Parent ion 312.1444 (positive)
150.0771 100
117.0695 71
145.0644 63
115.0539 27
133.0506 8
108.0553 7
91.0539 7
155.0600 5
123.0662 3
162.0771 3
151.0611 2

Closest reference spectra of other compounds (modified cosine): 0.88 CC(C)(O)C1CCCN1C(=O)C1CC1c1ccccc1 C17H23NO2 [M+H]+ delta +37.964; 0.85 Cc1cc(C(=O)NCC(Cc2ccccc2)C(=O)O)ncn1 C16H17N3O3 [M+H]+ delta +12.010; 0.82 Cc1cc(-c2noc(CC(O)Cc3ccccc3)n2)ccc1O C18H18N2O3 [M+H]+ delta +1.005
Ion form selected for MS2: [M+H]+
Enter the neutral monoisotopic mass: 311.1382
What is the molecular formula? C16H17N5O2
Major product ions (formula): 150.0771 C6H8N5+, 145.0644 C10H9O+, 133.0506 C6H5N4+, 117.0695 C9H9+, 115.0539 C9H7+, 91.0539 C7H7+
Compound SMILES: Cn1cnc2c(NCC3(O)CCOc4ccccc43)ncnc21
Instrument: Orbitrap ID-X
Energy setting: NCE 60
